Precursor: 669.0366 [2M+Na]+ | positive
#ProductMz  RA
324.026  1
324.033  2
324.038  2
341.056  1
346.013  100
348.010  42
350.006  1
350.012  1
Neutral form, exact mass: 323.0230
What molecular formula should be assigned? C11H14ClNO6S
Instrument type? Bruker timsTOF Pro 2
Energy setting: 20 eV
CCS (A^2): 249.3
